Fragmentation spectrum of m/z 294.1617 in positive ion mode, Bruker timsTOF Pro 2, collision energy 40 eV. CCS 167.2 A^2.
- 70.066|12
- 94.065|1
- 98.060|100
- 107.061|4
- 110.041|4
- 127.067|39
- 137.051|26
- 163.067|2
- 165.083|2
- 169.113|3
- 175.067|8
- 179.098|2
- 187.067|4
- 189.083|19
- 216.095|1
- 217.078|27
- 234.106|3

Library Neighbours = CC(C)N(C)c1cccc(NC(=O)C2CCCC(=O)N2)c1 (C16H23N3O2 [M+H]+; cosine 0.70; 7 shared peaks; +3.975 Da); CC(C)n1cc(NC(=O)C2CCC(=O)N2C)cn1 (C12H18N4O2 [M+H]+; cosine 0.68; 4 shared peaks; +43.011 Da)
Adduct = [M+H]+
Formula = C15H20FN3O2
Fragments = 217.078 C12H10FN2O+, 189.083 C11H10FN2+, 175.067 C10H8FN2+, 137.051 C7H6FN2+, 127.067 C6H8FN2+, 110.041 C6H5FN+, 98.060 C5H8NO+, 70.066 C4H8N+
Groups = amide, lactam, aniline nitrogen, benzene ring, aryl fluoride
Name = (2R)-N-{2-fluoro-6-[(propan-2-yl)amino]phenyl}-6-oxopiperidine-2-carboxamide
Smiles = Fc1cccc(NC(C)C)c1NC(=O)C1CCCC(=O)N1
